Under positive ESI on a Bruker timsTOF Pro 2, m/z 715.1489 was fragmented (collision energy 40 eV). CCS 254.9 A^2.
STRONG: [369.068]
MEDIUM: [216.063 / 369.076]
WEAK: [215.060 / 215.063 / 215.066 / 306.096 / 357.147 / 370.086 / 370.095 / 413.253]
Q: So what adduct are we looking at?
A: [2M+Na]+
Q: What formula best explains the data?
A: C17H15FN2O3S
Q: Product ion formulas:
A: 369.068 C17H15FN2NaO3S+
